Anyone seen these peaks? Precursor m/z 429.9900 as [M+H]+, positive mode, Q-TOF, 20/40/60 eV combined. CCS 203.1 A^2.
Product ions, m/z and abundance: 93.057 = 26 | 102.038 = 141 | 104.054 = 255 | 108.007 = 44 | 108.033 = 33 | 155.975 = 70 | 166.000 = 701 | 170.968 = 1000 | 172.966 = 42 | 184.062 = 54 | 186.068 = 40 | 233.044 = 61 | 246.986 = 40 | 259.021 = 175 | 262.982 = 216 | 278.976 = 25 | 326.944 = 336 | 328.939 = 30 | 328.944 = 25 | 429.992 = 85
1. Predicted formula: C15H16BrN3O3S2
2. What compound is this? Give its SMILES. O=C(Nc1ccc(Br)cc1)c1cc(S(=O)(=O)N2CCSCC2)c[nH]1
